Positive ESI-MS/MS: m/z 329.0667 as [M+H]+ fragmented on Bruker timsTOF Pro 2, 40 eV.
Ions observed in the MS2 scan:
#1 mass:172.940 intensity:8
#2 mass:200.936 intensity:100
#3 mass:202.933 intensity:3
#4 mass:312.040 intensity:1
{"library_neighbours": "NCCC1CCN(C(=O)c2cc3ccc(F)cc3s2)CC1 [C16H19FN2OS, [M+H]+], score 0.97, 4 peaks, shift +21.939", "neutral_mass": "328.0587", "formula": "C14H18BrFN2O", "fragments": "200.936 C7H3BrFO+; 172.940 C6H3BrF+", "groups": "amide; primary amine; benzene ring; piperidine; aryl fluoride; aryl bromide", "name": "1-[1-(2-bromo-5-fluorobenzoyl)piperidin-3-yl]ethan-1-amine", "smiles": "CC(N)C1CCCN(C(=O)c2cc(F)ccc2Br)C1"}
